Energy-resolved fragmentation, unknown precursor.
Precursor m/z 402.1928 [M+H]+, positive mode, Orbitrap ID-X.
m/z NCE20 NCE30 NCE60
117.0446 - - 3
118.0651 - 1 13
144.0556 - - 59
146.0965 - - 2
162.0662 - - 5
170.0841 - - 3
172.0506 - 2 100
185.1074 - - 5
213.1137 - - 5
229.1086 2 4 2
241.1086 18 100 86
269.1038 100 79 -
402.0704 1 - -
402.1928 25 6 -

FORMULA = C23H23N5O2
SMILES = CCCc1nnc2c(=O)n(CC(=O)N3CCCc4ccccc43)c3ccccc3n12
